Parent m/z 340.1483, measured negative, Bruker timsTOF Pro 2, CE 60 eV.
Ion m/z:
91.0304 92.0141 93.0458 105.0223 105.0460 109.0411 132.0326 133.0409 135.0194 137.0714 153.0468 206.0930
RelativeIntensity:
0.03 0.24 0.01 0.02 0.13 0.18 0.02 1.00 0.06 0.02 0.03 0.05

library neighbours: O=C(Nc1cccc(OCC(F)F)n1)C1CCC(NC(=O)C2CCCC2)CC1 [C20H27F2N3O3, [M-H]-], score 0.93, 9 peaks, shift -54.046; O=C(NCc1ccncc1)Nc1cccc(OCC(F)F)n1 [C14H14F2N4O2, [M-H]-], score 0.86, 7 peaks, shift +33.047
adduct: [M-H]-
formula: C16H21F2N3O3
fragments: 133.0409 C7H5N2O-, 109.0411 C5H5N2O-, 92.0141 C5H2NO-
rdbe: 7
groups: amide; pyridine; pyrrolidine
name: 1-butanoyl-N-[6-(2,2-difluoroethoxy)pyridin-2-yl]pyrrolidine-2-carboxamide
smiles: CCCC(=O)N1CCCC1C(=O)Nc1cccc(OCC(F)F)n1
